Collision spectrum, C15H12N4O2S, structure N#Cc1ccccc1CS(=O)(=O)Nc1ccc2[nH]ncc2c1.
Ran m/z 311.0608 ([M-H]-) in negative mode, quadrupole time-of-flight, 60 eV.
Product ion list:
[63.962 4, 102.034 42, 103.030 3, 104.038 91, 117.045 2, 129.032 4, 130.041 100, 131.049 53, 132.047 3, 144.055 3, 190.065 2]
